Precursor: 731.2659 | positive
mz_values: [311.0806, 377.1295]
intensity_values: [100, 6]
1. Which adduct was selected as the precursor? [2M+Na]+
2. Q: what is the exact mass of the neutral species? 354.1380
3. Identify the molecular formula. C20H19FN2O3
4. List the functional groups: amide, imide, benzene ring, aryl fluoride
5. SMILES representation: N1(CC(=O)NC2(c3ccc(F)cc3)CC2)C(=O)C2C3C=CC(C3)C2C1=O
6. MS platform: Bruker timsTOF Pro 2
7. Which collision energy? 60 eV
8. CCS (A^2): 256.6
